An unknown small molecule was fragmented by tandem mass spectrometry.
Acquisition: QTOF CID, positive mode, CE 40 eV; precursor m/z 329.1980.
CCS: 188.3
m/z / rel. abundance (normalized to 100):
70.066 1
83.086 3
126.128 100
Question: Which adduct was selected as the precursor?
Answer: [M+H]+
Question: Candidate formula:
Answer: C18H24N4O2
Question: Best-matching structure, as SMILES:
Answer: CC(=O)Nc1ccc(-c2noc(C(C)N3C(C)CCC3C)n2)cc1
Question: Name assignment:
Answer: N-(4-{5-[1-(2,5-dimethylpyrrolidin-1-yl)ethyl]-1,2,4-oxadiazol-3-yl}phenyl)acetamide
